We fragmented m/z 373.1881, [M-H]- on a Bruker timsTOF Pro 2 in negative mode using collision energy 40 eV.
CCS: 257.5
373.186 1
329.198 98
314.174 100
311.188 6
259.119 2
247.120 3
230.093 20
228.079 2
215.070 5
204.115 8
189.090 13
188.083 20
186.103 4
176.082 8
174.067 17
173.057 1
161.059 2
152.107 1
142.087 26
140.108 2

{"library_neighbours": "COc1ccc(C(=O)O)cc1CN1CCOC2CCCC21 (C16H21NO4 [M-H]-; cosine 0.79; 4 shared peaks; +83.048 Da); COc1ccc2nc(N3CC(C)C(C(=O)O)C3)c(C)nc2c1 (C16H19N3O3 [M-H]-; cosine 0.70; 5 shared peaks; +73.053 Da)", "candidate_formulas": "C19H26N4O4 (-0.1 ppm), C14H26F4N4O3 (+3.4 ppm), C16H30N4O4S (-9.1 ppm); 62 CHNOPSFCl formulas within 10 ppm", "formula": "C19H26N4O4", "precursor_ion": "C19H25N4O4-", "smiles": "Cc1nc2c(c(C)c1CCC(=O)N1CCCC(C(=O)O)C1C)c(=O)[nH]n2C"}
